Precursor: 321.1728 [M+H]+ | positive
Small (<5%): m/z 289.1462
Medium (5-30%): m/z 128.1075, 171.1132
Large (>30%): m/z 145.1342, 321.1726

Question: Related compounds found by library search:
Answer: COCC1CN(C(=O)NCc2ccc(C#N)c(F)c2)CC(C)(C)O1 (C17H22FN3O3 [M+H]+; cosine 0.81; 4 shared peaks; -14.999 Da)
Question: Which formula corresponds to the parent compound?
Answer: C16H21FN4O2
Question: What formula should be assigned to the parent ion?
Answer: C16H22FN4O2+
Question: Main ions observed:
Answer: 171.1132 C8H15N2O2+, 145.1342 C7H17N2O+, 128.1075 C7H14NO+
Question: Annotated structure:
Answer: COCCN1CCC(NC(=O)NCc2cc(C#N)ccc2F)C1
Question: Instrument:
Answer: Bruker timsTOF Pro 2
Question: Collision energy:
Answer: 20 eV
Question: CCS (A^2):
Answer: 174.4
